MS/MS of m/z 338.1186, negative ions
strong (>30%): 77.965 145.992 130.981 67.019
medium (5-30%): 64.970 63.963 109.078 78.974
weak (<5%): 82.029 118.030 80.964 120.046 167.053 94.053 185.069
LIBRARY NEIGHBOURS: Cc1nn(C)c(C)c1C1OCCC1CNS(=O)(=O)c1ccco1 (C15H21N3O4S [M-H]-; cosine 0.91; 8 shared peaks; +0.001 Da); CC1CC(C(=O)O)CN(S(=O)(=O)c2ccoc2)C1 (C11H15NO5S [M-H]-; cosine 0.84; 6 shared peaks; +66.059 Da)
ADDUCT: [M-H]-
FORMULA: C15H21N3O4S
FRAGMENTS: 145.992 C4H4NO3S-; 130.981 C4H3O3S-; 77.965 NO2S-; 67.019 C4H3O-; 64.970 HO2S-
SMILES: Cc1nn(C)c(C)c1C1OCCC1CNS(=O)(=O)c1ccoc1
NAME: N-{[(2S,3R)-2-(1,3,5-trimethyl-1H-pyrazol-4-yl)oxolan-3-yl]methyl}furan-3-sulfonamide
INSTRUMENT: Bruker timsTOF Pro 2
COLLISION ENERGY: 60 eV
CCS: 179.6
